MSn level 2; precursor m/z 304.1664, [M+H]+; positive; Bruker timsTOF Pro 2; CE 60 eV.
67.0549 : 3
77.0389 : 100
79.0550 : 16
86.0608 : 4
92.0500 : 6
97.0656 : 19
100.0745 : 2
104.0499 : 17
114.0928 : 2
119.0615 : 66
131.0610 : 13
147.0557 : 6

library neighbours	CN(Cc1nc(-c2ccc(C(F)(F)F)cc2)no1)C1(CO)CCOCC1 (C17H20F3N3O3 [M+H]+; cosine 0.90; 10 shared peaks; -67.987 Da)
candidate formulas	C13H22FN3O4 (-1.0 ppm), C16H21N3O3 (+2.7 ppm), C13H25N3O3S (-8.4 ppm); 20 CHNOPSFCl formulas within 10 ppm
formula	C16H21N3O3
fragments	147.0557 C8H7N2O+; 131.0610 C8H7N2+; 119.0615 C7H7N2+; 104.0499 C7H6N+; 97.0656 C6H9O+; 92.0500 C6H6N+; 79.0550 C6H7+; 77.0389 C6H5+
groups	alcohol, tertiary amine, benzene ring
smiles	CN(Cc1nc(-c2ccccc2)no1)C1(CO)CCOCC1
name	(4-{methyl[(3-phenyl-1,2,4-oxadiazol-5-yl)methyl]amino}oxan-4-yl)methanol
